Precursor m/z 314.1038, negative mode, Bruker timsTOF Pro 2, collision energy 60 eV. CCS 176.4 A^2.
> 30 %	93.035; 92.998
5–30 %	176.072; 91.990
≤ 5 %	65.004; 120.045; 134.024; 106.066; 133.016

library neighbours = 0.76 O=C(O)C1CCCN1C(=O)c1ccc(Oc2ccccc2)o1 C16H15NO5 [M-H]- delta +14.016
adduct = [M-H]-
candidate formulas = C17H17NO5 (+1.3 ppm), C9H22ClN5O3S (-6.7 ppm), C11H22ClNO7 (+8.2 ppm), C13H18F5NS (+9.7 ppm); 47 CHNOPSFCl formulas within 10 ppm
formula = C17H17NO5
smiles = c1cccc(Oc2ccc(C(=O)N3CCCCC3C(=O)O)o2)c1
